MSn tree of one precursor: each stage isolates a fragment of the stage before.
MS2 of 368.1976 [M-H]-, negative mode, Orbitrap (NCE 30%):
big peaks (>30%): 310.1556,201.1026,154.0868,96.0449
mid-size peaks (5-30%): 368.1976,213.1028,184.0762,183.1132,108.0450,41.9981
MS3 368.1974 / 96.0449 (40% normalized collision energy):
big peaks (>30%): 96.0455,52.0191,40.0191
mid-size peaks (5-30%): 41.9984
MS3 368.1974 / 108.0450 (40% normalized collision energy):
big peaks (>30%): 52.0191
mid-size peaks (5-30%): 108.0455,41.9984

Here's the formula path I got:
C21H26N3O3-, minus C16H20N2O2 gives C5H6NO-
C21H26N3O3-, minus C15H20N2O2 gives C6H6NO-
1. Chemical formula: C21H27N3O3
2. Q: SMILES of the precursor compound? CCc1cccc2c(CC(=O)N3CCC4(CC3)NC(=O)C(CC)O4)c[nH]c12
